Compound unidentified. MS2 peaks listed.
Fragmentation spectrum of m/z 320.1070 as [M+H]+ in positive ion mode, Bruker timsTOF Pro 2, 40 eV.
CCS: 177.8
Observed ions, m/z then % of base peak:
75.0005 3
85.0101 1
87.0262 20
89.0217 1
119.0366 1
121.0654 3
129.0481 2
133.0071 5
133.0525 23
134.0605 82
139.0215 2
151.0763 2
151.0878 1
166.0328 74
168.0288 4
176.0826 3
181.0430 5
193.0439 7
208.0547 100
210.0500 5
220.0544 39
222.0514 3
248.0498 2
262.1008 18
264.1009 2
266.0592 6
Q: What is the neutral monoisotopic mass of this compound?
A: 319.0991
Q: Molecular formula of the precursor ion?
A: C15H18N3O3S+
Q: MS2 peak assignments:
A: 266.0592 C11H12N3O3S+, 262.1008 C13H16N3OS+, 220.0544 C10H10N3OS+, 208.0547 C9H10N3OS+, 193.0439 C9H9N2OS+
Q: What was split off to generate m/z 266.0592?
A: C4H6
Q: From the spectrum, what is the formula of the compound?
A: C15H17N3O3S
Q: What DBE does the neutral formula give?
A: 9
Q: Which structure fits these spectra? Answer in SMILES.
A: COc1ccc(-c2nsc(NC(=O)COCC3CC3)n2)cc1
